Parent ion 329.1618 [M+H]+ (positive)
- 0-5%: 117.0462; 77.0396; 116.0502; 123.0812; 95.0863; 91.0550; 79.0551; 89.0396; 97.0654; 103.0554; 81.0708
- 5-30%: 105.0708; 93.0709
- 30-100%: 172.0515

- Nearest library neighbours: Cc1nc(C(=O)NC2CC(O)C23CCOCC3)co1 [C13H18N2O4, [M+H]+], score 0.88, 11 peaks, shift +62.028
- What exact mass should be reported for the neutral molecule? 328.1535
- Neutral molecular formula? C17H20N4O3
- Identify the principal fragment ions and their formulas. 172.0515 C9H6N3O+; 105.0708 C8H9+; 93.0709 C7H9+
- Loss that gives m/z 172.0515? C8H15NO2
- Calc. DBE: 10
- Which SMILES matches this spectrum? O=C(NC1CC(O)C12CCOCC2)c1cnn(-c2ccccc2)n1
- Substance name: N-[(1R,3R)-3-hydroxy-7-oxaspiro[3.5]nonan-1-yl]-2-phenyl-2H-1,2,3-triazole-4-carboxamide
- Which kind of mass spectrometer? Bruker timsTOF Pro 2
- CE: 40 eV
- Collision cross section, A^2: 180.2
